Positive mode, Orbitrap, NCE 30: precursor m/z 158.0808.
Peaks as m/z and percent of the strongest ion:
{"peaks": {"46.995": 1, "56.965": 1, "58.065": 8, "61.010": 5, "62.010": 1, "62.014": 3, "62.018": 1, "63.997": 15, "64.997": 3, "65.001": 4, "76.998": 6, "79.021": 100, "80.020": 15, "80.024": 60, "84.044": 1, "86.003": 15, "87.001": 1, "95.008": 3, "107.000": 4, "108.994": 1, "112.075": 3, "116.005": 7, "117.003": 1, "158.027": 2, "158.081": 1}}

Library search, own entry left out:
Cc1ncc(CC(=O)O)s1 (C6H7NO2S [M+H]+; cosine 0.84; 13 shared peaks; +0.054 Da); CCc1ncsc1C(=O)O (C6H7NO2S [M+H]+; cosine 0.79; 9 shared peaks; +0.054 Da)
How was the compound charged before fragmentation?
[M+H]+
Predicted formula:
C7H11NO3
